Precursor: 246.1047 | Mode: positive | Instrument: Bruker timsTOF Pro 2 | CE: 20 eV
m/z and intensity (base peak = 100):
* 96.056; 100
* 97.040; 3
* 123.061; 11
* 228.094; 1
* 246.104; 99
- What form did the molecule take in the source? [M+H]+
- Top-ranked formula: C13H12FN3O
- Write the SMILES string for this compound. CC(C(=O)Nc1cnccn1)c1ccccc1F
